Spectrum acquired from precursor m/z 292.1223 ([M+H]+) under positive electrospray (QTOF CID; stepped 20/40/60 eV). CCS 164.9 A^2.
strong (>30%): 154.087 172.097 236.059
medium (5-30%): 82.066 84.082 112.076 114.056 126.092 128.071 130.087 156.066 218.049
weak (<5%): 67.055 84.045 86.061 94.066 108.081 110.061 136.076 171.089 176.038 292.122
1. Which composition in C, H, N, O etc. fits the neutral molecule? C12H21NO5S
2. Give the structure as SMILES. CC(C)(C)S(=O)(=O)CC(=O)N1CCC(C(=O)O)CC1
